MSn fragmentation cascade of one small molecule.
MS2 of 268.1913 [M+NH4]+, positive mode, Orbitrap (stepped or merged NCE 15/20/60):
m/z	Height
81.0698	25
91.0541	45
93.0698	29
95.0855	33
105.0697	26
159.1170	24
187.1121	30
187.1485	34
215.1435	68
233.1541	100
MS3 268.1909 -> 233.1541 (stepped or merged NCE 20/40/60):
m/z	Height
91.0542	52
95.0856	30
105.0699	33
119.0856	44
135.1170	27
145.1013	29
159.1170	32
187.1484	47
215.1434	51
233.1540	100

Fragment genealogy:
C15H26NO3+ -(H5NO)-> C15H21O2+
Formula	C15H22O3
Smiles	C=CC(C)(O)CCC=C(C)C1CC=C(C)C(=O)O1
